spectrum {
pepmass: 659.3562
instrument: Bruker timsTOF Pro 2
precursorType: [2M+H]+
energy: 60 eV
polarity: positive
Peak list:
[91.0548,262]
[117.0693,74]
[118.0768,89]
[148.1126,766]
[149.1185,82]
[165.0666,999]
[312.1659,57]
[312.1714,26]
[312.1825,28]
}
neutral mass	329.1739
formula	C18H23N3O3
smiles	n1c(C(=O)N(C)C(CO)Cc2ccccc2)c(C)c2n1CCCO2
name	N-(1-hydroxy-3-phenylpropan-2-yl)-N,3-dimethyl-5H,6H,7H-pyrazolo[3,2-b][1,3]oxazine-2-carboxamide
